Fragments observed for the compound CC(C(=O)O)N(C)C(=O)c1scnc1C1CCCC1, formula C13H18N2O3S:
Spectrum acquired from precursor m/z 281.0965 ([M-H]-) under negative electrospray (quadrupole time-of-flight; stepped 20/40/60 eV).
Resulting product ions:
Mass|norm. int.|ion
125.043|1000|
281.096|386|C13H17N2O3S-
237.106|376|C12H17N2OS-
152.054|370|C8H10NS-
180.085|146|
96.003|116|C5H4S-
210.095|114|
166.069|58|
208.067|54|C10H12N2OS-
177.103|32|
111.015|27|C5H5NS-
128.035|20|C5H6NO3-
Ion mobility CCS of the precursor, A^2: 166.5
